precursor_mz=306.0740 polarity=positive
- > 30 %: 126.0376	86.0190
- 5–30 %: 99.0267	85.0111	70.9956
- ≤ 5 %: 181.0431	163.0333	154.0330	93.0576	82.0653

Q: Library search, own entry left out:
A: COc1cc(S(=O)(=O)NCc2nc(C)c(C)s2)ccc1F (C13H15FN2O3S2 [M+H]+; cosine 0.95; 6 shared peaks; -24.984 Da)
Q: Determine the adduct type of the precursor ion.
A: [M+H]+
Q: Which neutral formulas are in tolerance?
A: C14H15N3OS2 (+3.5 ppm), C12H17FNO3PS (+5.4 ppm), C10H13ClFN5O3 (-7.8 ppm), C9H15F3NO5P (+8.9 ppm); 60 CHNOPSFCl formulas within 10 ppm
Q: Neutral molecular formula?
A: C14H15N3OS2
Q: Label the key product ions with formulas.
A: 126.0376 C6H8NS+
Q: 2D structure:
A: c1(=O)c2c(C)c(C)sc2ncn1Cc1nc(C)c(C)s1
Q: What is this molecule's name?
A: 3-[(4,5-dimethyl-1,3-thiazol-2-yl)methyl]-5,6-dimethyl-3H,4H-thieno[2,3-d]pyrimidin-4-one
Q: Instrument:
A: Bruker timsTOF Pro 2
Q: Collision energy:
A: 60 eV
Q: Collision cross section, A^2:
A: 168.1
